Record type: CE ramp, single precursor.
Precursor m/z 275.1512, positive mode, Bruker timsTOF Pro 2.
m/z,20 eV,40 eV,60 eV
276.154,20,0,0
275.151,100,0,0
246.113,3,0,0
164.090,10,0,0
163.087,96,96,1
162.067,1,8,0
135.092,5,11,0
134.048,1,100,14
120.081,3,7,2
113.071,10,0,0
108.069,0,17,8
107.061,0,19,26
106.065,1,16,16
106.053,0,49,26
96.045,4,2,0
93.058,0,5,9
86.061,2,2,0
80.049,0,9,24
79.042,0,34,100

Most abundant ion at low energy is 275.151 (C14H19N4O2+); at high energy it is 79.042 (C5H5N+).
{"adduct": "[M+H]+", "formula": "C14H18N4O2", "name": "3-(3,5-dimethyl-1,2-oxazol-4-yl)-1-[1-(pyridin-4-yl)propyl]urea", "smiles": "CCC(NC(=O)Nc1c(C)noc1C)c1ccncc1"}
